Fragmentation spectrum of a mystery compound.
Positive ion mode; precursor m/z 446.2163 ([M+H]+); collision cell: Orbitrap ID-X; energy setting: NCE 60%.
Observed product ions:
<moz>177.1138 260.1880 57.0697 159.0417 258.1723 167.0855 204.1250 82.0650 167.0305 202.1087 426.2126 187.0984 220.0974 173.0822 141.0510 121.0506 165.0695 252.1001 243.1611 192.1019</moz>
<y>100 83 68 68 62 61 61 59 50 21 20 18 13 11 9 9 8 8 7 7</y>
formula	C23H26F3N5O
smiles	CC(C)(C)c1ccc2nnc(C3CCN(C(=O)Cc4cccc(C(F)(F)F)c4)CC3)n2n1
